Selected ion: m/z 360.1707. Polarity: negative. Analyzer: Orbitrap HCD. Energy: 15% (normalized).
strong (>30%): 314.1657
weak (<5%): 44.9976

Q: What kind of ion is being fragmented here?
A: [M+HCOO]-
Q: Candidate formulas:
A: C13H25N5O2S (-1.3 ppm), C8H26ClN9S (+1.4 ppm), C15H26ClN3O2 (+3.6 ppm); 11 CHNOPSFCl formulas within 5 ppm
Q: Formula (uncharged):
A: C13H25N5O2S
Q: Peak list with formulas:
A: 314.1657 C13H24N5O2S-
Q: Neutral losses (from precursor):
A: CH2O2 (formic acid from the adduct) to 314.1657
Q: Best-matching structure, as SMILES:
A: CCCCS(=O)(=O)NCCNc1cc(NCC)nc(C)n1
